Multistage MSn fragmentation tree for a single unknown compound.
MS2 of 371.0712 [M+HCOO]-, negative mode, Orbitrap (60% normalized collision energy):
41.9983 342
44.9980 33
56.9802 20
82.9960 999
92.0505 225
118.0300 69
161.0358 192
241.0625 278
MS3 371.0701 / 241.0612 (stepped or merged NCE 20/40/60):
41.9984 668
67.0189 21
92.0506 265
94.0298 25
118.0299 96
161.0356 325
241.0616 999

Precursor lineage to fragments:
C18H15N2O5S-, minus C5H6O2S gives C13H9N2O3-
formula	C17H14N2O3S
smiles	O=C(NCc1ccco1)c1cccc(NC(=O)c2cccs2)c1
